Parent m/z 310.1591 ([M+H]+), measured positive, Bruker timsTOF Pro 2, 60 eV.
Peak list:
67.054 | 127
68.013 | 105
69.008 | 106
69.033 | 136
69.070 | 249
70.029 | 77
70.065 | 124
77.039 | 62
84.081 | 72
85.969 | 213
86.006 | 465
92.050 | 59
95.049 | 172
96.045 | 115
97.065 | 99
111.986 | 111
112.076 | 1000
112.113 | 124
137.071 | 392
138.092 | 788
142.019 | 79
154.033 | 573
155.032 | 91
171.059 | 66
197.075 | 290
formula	C15H23N3O2S
smiles	CCCc1cc(O)nc(SC(C)C(=O)NC2CCCC2)n1
